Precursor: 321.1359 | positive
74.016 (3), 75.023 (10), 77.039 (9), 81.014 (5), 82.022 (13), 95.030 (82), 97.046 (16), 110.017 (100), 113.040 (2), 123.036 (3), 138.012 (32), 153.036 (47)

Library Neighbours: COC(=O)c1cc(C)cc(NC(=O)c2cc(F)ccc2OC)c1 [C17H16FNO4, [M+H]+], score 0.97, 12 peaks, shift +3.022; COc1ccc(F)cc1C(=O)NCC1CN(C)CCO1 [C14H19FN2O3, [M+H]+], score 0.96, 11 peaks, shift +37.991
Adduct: [M+H]+
Formula: C15H17FN4O3
Smiles: C(n1ccnn1)C1(O)CCN(C(=O)c2cc(F)ccc2OC)C1
Instrument: Bruker timsTOF Pro 2
Collision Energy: 60 eV
Ccs: 167.1
